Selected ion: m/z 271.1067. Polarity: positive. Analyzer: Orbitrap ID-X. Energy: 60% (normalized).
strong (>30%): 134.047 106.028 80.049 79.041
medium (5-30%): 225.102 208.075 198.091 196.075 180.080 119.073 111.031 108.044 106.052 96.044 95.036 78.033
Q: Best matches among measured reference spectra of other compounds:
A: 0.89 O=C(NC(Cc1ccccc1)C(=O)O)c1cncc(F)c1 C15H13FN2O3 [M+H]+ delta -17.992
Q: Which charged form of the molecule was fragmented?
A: [M+H]+
Q: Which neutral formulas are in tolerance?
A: C8H11FN8O2 (+1.9 ppm), C15H14N2O3 (-3.8 ppm), C9H19ClN2O5 (+4.3 ppm); 14 CHNOPSFCl formulas within 5 ppm
Q: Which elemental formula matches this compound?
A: C15H14N2O3
Q: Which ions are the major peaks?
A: 134.047 C7H6N2O+; 106.028 C6H4NO+; 80.049 C5H6N+; 79.041 C5H5N+; 78.033 C5H4N+
Q: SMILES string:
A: O=C(NC(Cc1ccccc1)C(=O)O)c1cccnc1
